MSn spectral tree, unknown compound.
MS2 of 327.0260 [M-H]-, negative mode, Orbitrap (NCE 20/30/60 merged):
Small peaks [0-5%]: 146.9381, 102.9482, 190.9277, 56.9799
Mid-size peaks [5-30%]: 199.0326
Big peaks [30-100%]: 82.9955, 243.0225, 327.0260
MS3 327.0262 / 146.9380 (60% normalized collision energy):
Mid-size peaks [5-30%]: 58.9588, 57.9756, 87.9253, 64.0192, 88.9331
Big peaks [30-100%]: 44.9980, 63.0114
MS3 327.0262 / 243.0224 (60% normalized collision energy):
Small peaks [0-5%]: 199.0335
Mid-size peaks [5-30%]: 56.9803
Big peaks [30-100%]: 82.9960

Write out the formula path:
C16H11N2O2S2-, minus C4H4S gives C12H7N2O2S-
So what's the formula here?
C16H12N2O2S2
Can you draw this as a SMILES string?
O=C(Nc1ccccc1NC(=O)c1cccs1)c1cccs1
